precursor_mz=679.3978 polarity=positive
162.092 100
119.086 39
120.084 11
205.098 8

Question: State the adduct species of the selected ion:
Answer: [2M+H]+
Question: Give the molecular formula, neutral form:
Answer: C20H25N3O2
Question: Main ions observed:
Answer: 205.098 C11H13N2O2+, 162.092 C10H12NO+, 119.086 C9H11+
Question: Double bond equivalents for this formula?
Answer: 10
Question: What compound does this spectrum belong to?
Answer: N-{3-[1-({[1-(4-methylphenyl)ethyl]carbamoyl}amino)ethyl]phenyl}acetamide
Question: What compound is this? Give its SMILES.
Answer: N(C(=O)NC(C)c1ccc(C)cc1)C(C)c1cccc(NC(C)=O)c1
Question: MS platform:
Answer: Bruker timsTOF Pro 2
Question: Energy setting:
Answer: 60 eV
Question: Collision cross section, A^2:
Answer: 259.0
